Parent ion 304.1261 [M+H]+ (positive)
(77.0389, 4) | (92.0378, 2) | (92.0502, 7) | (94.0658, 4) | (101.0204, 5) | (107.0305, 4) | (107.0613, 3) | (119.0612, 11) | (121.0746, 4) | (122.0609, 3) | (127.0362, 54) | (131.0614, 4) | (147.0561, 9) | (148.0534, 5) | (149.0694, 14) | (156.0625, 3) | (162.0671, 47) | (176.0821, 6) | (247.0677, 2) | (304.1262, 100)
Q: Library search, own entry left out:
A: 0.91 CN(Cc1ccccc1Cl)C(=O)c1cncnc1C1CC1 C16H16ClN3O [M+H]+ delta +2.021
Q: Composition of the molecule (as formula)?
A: C16H15F2N3O
Q: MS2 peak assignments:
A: 176.0821 C9H10N3O+, 162.0671 C8H8N3O+, 147.0561 C8H7N2O+, 127.0362 C7H5F2+, 77.0389 C6H5+
Q: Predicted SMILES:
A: n1cncc(C(=O)N(C)Cc2ccc(F)c(F)c2)c1C1CC1
Q: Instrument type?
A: Bruker timsTOF Pro 2
Q: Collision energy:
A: stepped 20/40/60 eV
Q: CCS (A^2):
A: 170.2
